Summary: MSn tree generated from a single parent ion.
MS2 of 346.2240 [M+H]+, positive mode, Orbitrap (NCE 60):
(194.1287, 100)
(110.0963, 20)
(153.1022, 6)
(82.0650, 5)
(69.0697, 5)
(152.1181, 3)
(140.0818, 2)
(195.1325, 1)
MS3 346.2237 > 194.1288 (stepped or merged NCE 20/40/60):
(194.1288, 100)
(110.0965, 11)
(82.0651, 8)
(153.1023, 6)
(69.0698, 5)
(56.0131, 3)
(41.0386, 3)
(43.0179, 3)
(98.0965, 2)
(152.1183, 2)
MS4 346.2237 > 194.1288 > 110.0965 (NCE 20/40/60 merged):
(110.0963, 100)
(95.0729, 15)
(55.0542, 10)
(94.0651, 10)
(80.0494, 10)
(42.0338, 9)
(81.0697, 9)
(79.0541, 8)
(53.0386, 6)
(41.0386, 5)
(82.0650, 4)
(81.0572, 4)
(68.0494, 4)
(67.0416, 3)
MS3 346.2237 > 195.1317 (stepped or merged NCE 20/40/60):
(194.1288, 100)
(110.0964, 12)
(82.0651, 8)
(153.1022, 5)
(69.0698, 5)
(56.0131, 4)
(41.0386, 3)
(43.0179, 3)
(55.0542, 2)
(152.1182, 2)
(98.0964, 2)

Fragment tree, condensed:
C18H28N5O2+ -(C8H12N2O)-> C10H16N3O+ -(C3H4N2O)-> C7H12N+
Question: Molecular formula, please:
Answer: C18H27N5O2
Question: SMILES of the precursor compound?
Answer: Cc1nc(CN2CCC(COc3ccc(C(C)(C)C)nn3)CC2)no1
